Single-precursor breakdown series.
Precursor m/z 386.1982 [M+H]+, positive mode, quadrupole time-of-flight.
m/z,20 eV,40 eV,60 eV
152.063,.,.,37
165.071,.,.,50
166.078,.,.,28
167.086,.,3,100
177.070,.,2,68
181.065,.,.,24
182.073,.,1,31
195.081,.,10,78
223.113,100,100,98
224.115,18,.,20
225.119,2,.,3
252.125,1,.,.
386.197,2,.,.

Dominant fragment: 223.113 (C16H15O+) at low energy, 167.086 (C13H11+) at high energy.
Fragments	223.113 C16H15O+, 195.081 C14H11O+, 181.065 C13H9O+, 177.070 C14H9+, 167.086 C13H11+, 166.078 C13H10+, 165.071 C13H9+, 152.063 C12H8+
Formula	C23H23N5O
Smiles	C(C)n1cnc2c(NC(c3ccccc3)c3ccc4c(c3)CCCO4)ncnc21
